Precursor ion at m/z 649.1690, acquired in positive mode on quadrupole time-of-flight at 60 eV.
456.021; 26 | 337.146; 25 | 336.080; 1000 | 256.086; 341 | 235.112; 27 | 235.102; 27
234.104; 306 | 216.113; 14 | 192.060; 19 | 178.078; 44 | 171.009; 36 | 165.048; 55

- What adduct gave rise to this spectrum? [2M+Na]+
- Monoisotopic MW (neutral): 313.0896
- What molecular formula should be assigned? C13H16FN3O3S
- Structure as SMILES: CC(CS(C)(=O)=O)C(=O)Nc1nc2cc(F)ccc2n1C
